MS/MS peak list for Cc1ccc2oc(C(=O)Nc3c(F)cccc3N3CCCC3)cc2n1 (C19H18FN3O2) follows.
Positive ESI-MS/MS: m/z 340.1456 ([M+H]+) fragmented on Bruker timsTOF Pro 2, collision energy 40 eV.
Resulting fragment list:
104.0503 (7)
134.0606 (5)
137.0517 (5)
146.0608 (25)
160.0401 (100)
162.0558 (16)
165.0466 (2)
179.0988 (25)
294.1043 (2)
322.1352 (4)
CCS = 181.0
